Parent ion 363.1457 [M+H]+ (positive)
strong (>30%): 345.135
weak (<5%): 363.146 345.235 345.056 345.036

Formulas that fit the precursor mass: C14H23ClF4N2O2 (0.0 ppm), C17H19FN4O4 (-1.7 ppm), C16H22F3N2O2P (+3.7 ppm), C11H25Cl2FN6O2 (-4.4 ppm), C14H20F2N4O5 (-4.8 ppm); 49 CHNOPSFCl formulas within 5 ppm. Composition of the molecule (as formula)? C17H19FN4O4. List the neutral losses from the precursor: H2O (water) to 345.135. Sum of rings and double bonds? 10. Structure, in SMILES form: CC(C)(O)c1ncc(-c2cc([N+](=O)[O-])c(N)c(C3CCCO3)c2F)cn1. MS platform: Orbitrap ID-X. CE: 20% (normalized).
